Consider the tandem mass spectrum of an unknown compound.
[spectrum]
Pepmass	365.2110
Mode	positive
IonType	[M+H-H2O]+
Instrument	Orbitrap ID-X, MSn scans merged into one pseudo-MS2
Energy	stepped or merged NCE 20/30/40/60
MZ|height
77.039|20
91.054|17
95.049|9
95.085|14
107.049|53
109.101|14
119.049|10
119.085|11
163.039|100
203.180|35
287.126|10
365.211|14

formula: C24H30O4
class: Phenylpropanoids and polyketides / Coumarins and derivatives
name: Gummosin
smiles: C=C1CCC2C(C)(C)C(O)CCC2(C)C1COc1ccc2ccc(=O)oc2c1
